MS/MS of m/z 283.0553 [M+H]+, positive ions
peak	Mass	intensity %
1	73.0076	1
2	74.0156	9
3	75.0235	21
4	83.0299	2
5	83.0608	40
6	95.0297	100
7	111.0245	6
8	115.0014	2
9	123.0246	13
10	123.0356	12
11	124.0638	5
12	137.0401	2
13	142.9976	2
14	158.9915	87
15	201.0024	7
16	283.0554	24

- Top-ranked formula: C12H11FN2O3S
- Label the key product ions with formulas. 158.9915 C6H4FO2S+; 95.0297 C6H4F+; 83.0608 C4H7N2+
- Predicted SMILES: c1cccc(S(=O)(=O)Cc2nc(C3CC3)no2)c1F
- Instrument: Bruker timsTOF Pro 2
- Collision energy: 20/40/60 eV combined
- Collision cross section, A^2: 156.4
